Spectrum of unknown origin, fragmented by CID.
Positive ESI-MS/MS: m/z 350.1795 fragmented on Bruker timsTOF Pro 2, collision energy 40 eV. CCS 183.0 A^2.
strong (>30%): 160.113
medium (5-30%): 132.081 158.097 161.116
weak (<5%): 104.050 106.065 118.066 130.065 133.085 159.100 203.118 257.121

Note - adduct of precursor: [M+H]+. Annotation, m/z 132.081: C9H10N+. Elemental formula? C17H21F2N5O. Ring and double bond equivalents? 9. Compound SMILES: O=C(Nc1cnn(CC(F)F)c1)NC1CCCN(c2ccccc2)C1. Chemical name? 3-[1-(2,2-difluoroethyl)-1H-pyrazol-4-yl]-1-(1-phenylpiperidin-3-yl)urea.
